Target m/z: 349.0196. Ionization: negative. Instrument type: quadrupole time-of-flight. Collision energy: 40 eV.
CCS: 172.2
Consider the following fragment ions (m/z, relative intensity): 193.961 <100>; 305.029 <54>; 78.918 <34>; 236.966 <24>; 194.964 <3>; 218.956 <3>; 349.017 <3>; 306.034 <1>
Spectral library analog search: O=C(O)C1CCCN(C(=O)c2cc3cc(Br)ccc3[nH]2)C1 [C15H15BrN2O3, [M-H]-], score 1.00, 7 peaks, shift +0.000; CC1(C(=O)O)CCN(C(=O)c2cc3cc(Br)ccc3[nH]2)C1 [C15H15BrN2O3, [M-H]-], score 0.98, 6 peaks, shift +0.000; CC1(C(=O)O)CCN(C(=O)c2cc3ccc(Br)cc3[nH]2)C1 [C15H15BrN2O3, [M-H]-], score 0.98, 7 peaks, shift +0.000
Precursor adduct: [M-H]-
Candidate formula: C15H15BrN2O3
Proposed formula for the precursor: C15H14BrN2O3-
Main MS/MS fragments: 305.029 C14H14BrN2O-, 236.966 C9H6BrN2O-, 218.956 C9H4BrN2-, 193.961 C8H5BrN-, 78.918 Br-
Losses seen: CO2 (carbon dioxide) to 305.029
What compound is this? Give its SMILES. O=C(O)C1CCCN(C(=O)c2cc3ccc(Br)cc3[nH]2)C1
Best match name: 1-(6-bromo-1H-indole-2-carbonyl)piperidine-3-carboxylic acid
